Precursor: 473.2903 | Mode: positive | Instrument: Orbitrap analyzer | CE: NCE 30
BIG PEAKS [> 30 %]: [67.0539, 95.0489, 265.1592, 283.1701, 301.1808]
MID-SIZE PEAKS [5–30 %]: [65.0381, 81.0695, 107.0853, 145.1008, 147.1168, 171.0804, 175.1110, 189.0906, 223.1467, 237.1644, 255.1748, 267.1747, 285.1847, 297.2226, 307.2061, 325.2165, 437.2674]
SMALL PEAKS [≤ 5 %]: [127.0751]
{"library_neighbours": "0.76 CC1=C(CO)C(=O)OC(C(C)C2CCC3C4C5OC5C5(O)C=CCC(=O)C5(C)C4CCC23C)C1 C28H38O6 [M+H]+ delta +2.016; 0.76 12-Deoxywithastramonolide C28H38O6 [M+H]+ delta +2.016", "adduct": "[M+H]+", "formula": "C28H40O6", "precursor_ion": "C28H41O6+", "class": "Lipids and lipid-like molecules / Steroids and steroid derivatives", "np_class": "Terpenoids / Steroids", "smiles": "CC1=C(CO)C(=O)OC(C(C)C2CCC3C4CC5OC56C(O)CCC(=O)C6(C)C4CCC23C)C1", "name": "Dihydrowithaferin A", "main_genus": "Withania"}
